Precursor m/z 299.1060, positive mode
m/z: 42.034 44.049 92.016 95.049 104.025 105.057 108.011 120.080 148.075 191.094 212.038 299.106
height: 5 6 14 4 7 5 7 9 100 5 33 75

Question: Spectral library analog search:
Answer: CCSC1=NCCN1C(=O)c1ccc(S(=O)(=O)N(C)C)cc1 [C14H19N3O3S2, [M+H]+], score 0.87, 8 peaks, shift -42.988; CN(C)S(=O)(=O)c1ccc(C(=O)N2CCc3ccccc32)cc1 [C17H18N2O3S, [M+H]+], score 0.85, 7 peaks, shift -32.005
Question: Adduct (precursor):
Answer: [M+H]+
Question: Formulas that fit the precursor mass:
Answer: C13H18N2O4S (0.0 ppm), C12H16FN4O2P (-2.6 ppm), C14H14N6S (-4.5 ppm); 19 CHNOPSFCl formulas within 5 ppm
Question: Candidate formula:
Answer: C13H18N2O4S
Question: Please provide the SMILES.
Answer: CN(C)S(=O)(=O)c1ccc(C(=O)N2CC(CO)C2)cc1
Question: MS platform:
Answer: Orbitrap ID-X
Question: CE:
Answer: stepped or merged NCE 20/45/60
